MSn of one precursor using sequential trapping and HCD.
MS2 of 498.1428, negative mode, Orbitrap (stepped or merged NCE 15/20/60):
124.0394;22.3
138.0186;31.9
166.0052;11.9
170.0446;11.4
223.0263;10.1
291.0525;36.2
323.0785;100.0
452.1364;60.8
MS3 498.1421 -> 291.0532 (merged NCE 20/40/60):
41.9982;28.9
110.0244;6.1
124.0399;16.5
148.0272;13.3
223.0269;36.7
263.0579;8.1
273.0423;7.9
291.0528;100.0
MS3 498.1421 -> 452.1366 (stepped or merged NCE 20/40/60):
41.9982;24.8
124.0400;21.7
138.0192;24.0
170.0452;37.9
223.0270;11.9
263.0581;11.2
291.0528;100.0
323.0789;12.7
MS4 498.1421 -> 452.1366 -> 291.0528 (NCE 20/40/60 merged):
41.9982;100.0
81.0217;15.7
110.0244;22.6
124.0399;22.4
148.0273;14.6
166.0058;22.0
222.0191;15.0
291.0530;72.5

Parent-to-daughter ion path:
C25H25ClN3O6- -(C11H13NO3)-> C14H12ClN2O3-
C25H25ClN3O6- -(CH2O2)-> C24H23ClN3O4- -(C10H11NO)-> C14H12ClN2O3-
ADDUCT: [M+HCOO]-
FORMULA: C24H24ClN3O4
CLASS: Peptidomimetics / Hybrid peptides
SMILES: COC(=O)C(Cc1c[nH]c2ccccc12)NC(=O)C1CC(=O)N(Cc2ccc(Cl)cc2)C1
